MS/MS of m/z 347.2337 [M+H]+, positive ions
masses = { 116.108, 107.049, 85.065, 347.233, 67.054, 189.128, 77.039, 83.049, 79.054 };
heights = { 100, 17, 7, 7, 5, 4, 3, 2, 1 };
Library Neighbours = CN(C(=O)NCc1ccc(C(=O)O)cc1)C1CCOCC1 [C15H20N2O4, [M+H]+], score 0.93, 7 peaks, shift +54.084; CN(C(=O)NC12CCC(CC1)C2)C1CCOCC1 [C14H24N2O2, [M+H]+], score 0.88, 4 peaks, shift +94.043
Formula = C20H30N2O3
Fragments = 189.128 C13H17O+; 116.108 C6H14NO+; 107.049 C7H7O+; 85.065 C5H9O+; 77.039 C6H5+; 67.054 C5H7+
Rdbe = 7
Smiles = CN(C(=O)NCc1cccc(OC2CCCCC2)c1)C1CCOCC1
Name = 1-{[3-(cyclohexyloxy)phenyl]methyl}-3-methyl-3-(oxan-4-yl)urea
Instrument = Bruker timsTOF Pro 2
Collision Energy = stepped 20/40/60 eV
Ccs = 196.2
